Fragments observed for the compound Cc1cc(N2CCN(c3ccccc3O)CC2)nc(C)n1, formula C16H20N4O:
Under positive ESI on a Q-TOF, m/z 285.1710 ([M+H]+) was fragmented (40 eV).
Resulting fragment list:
106.065 18 C7H8N+
109.076 33 C6H9N2+
120.045 15 C7H6NO+
122.084 8 C7H10N2+
123.092 21 C7H11N2+
124.087 24 C6H10N3+
134.060 7 C8H8NO+
136.076 11 C8H10NO+
136.088 8 C7H10N3+
137.094 7
150.103 100 C8H12N3+
152.119 22 C8H14N3+
162.094 6 C10H12NO+
176.118 9 C10H14N3+
285.172 40 C16H21N4O+
Collision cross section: 173.4
